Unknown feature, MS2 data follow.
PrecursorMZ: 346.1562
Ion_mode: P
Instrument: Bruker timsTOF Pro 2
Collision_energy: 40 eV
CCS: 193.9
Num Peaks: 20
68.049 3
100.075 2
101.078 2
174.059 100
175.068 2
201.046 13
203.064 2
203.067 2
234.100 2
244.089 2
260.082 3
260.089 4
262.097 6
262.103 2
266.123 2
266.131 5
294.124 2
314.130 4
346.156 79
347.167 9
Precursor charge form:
[M+H]+
Anyone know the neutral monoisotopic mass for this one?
345.1489
Can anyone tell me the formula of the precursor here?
C18H21FN3O3+
Fragment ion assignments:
314.130 C17H17FN3O2+, 262.097 C16H12N3O+, 260.082 C16H10N3O+, 201.046 C11H6FN2O+, 174.059 C10H7FN2+, 68.049 C4H6N+
Determine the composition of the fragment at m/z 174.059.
C10H7FN2+
What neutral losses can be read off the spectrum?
CH4O (methanol) to 314.130
Proposed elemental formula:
C18H20FN3O3
Anyone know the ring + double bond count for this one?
10
Please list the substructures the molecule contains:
amide, methoxy, benzene ring, pyrrolidine, pyrimidine, aryl fluoride
Connectivity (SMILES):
COCC1CC(OC)CN1C(=O)c1ccc(-c2cncnc2)cc1F
Annotated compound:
5-{3-fluoro-4-[(2S,4R)-4-methoxy-2-(methoxymethyl)pyrrolidine-1-carbonyl]phenyl}pyrimidine
